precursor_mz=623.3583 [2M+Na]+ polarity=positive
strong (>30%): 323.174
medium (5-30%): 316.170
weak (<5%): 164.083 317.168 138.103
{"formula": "C18H24N2O2", "smiles": "CC(C(=O)N1CCCN(C(=O)C2CC2)CC1)c1ccccc1", "instrument": "Bruker timsTOF Pro 2", "collision_energy": "60 eV", "ccs": "241.8"}
